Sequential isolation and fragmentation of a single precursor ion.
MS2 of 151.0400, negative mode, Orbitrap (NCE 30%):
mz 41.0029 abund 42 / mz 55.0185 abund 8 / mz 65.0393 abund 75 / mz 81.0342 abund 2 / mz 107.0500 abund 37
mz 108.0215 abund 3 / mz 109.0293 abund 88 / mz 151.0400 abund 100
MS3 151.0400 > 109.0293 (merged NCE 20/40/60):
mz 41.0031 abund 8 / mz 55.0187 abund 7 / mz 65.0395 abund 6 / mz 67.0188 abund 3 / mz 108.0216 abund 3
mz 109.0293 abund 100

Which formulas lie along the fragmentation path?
C8H7O3- -(C2H2O)-> C6H5O2-
adduct	[M-H]-
formula	C8H8O3
class	Carbonyl compounds
smiles	CC(=O)c1cc(O)cc(O)c1
name	3',5'-Dihydroxyacetophenone
